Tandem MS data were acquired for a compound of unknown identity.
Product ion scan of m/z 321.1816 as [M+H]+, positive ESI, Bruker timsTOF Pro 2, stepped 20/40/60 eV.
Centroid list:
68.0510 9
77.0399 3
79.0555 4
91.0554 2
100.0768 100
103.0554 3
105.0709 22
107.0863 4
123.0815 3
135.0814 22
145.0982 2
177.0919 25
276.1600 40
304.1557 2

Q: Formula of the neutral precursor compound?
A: C17H24N2O4
Q: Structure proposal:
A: COC1CC(C(N)=O)N(C(=O)CCOc2ccc(C)c(C)c2)C1
